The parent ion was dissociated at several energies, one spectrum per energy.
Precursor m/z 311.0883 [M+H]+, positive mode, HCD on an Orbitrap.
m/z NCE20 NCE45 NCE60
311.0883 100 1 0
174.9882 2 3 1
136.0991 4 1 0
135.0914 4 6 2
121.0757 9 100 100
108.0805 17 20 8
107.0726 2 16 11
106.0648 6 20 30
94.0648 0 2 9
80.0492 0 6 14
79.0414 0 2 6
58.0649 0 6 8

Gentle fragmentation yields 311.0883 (C14H19N2O2S2+) as the main ion, while stronger fragmentation makes 121.0757 (C7H9N2+) the main ion.
Fragments: 121.0757 C7H9N2+; 108.0805 C7H10N+; 107.0726 C7H9N+; 106.0648 C7H8N+; 80.0492 C5H6N+
Formula: C14H18N2O2S2
Smiles: Cc1cc(S(=O)(=O)N(C)C(C)c2cccnc2)sc1C
